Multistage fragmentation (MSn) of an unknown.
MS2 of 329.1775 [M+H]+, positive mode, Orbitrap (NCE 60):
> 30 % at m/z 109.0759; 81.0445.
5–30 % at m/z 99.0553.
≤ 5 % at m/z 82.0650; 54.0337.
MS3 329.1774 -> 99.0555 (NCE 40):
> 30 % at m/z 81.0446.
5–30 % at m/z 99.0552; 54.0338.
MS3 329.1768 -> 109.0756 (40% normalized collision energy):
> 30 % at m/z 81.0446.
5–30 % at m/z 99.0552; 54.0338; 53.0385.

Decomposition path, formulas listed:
C18H22FN4O+ -(C12H13FN2O)-> C6H9N2+
Molecular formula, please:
C18H21FN4O
Any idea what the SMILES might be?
CCn1nccc1CN1CCC(c2noc3cc(F)ccc23)CC1
